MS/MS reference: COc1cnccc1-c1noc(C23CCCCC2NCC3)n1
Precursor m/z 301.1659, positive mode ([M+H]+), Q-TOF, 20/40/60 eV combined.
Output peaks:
# > 30 %
124.112 [C8H14N+]; 301.167 [C16H21N4O2+]
# 5–30 %
79.054 [C6H7+]; 82.065 [C5H8N+]; 95.086 [C7H11+]; 122.097 [C8H12N+]; 150.066 [C7H8N3O+]
# ≤ 5 %
67.054 [C5H7+]; 80.049 [C5H6N+]; 81.070 [C6H9+]; 96.081 [C6H10N+]; 135.047
